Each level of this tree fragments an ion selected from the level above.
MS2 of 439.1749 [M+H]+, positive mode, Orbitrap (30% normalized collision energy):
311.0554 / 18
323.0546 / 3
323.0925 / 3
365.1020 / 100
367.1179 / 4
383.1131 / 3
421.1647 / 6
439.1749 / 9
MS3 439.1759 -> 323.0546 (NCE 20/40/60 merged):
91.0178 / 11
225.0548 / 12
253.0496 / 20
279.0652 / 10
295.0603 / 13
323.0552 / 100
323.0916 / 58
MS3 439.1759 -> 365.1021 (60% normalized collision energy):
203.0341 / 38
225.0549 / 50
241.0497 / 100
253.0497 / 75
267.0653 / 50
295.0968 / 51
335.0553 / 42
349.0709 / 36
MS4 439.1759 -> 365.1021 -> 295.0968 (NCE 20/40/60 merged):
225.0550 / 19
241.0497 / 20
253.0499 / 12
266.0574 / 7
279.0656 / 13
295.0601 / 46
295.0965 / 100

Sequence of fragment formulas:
C25H27O7+ -(C7H16O)-> C18H11O6+
C25H27O7+ -(C4H10O)-> C21H17O6+ -(C3H2O2)-> C18H15O4+
Determine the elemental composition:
C25H26O7
Q: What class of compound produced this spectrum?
Phenylpropanoids and polyketides > Flavonoids > Flavones
Candidate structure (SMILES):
C(Cc1c(-c2ccc(O)cc2O)oc2c(CC(O)C(=C)C)c(O)cc(O)c2c1=O)=C(C)C
